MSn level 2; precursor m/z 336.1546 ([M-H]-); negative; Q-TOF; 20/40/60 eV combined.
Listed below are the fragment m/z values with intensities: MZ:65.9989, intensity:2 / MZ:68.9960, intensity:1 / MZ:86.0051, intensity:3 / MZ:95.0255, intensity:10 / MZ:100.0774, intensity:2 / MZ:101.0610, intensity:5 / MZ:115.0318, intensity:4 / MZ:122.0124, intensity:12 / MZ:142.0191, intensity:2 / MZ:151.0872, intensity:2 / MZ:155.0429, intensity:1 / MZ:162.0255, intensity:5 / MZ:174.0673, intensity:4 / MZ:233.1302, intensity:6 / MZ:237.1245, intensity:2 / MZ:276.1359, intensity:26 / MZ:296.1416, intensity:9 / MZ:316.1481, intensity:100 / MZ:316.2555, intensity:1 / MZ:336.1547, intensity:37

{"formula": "C14H22F3N3O3", "smiles": "C1CCC(C(=O)NCC(=O)NCC(F)(F)F)N1C(=O)C(C)(C)C"}
